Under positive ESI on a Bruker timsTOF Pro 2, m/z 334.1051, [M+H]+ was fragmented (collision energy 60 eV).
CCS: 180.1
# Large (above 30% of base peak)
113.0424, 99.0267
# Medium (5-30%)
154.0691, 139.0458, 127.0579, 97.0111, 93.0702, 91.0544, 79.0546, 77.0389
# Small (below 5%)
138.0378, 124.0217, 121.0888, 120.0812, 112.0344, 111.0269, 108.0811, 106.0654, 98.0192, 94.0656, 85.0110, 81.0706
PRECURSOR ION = C16H20N3OS2+
FORMULA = C16H19N3OS2
RDBE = 9
GROUPS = thiophene; thiazole; pyrimidine
SMILES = CCc1cc2c(=O)n(Cc3nc(C(C)(C)C)cs3)cnc2s1
